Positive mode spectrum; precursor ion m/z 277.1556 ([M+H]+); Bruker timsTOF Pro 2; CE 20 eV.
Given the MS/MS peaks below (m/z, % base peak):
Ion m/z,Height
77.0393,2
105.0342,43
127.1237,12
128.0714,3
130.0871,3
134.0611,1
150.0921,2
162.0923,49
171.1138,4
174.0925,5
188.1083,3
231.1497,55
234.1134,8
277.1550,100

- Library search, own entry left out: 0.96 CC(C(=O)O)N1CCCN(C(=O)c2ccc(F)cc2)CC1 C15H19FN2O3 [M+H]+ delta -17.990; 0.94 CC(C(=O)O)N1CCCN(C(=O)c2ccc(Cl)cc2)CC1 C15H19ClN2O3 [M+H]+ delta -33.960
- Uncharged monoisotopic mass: 276.1474
- what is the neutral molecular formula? C15H20N2O3
- What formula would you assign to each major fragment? 231.1497 C14H19N2O+, 162.0923 C10H12NO+, 105.0342 C7H5O+
- What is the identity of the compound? 2-(4-benzoyl-1,4-diazepan-1-yl)propanoic acid
- Annotation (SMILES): CC(C(=O)O)N1CCCN(C(=O)c2ccccc2)CC1
